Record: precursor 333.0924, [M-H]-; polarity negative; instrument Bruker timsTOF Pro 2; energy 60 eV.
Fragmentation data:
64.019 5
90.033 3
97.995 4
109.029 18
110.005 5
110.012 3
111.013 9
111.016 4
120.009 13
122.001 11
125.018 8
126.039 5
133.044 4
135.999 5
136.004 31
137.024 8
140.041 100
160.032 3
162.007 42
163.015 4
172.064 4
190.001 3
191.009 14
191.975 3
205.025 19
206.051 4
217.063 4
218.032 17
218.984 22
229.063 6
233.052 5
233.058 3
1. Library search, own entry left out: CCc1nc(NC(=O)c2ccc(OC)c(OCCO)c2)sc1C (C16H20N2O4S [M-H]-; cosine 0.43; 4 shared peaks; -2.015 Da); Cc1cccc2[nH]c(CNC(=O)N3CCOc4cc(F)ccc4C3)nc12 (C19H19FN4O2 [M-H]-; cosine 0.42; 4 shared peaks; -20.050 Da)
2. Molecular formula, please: C16H18N2O4S
3. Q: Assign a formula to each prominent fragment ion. 140.041 C6H8N2S-, 137.024 C7H5O3-, 126.039 C6H8NS-, 125.018 C5H5N2S-, 111.016 C5H5NS-, 109.029 C6H5O2-, 97.995 C3H2N2S-
4. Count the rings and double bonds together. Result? 9
5. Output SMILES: COc1cc(C(=O)Nc2nc(C(C)C)cs2)cc2c1OCCO2
